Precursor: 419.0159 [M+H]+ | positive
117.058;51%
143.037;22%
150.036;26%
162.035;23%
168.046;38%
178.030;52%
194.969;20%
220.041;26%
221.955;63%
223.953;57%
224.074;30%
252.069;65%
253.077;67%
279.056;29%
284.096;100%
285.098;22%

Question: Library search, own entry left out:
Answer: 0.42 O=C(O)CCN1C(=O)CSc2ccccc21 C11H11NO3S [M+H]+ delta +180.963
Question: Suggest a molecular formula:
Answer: C17H12BrFN4O3
Question: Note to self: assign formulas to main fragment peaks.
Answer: 178.030 C9H5FNO2+, 168.046 C8H7FNO2+, 150.036 C8H5FNO+
Question: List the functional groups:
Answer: ester; amide; methoxy; benzene ring; aryl fluoride; aryl bromide
Question: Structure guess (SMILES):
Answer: COC(=O)c1cc(NC(=O)c2cn(-c3ccccc3Br)nn2)ccc1F
Question: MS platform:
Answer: Bruker timsTOF Pro 2
Question: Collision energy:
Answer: 40 eV
Question: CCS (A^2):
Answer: 181.1
